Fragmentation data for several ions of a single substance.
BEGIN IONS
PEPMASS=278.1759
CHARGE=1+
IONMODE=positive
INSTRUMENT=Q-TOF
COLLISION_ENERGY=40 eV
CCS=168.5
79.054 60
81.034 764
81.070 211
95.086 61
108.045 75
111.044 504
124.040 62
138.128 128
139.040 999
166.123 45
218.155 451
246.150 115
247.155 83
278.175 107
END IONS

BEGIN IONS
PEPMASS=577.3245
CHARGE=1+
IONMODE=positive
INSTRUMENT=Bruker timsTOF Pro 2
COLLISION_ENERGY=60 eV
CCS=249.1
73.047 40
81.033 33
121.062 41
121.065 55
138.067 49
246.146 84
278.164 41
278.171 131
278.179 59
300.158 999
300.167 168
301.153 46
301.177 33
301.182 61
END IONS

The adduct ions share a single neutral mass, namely 277.1686 from 278.1759 as [M+H]+; 277.1676 from 577.3245 as [2M+Na]+.
formula	C16H23NO3
fragments	from the [2M+Na]+ precursor, 300.158 C16H23NNaO3+, 246.146 C13H21NNaO2+, 121.065 C8H9O+, 81.033 C5H5O+
smiles	COCc1ccc(C(=O)N2CCC3(CCCCC3)C2)o1
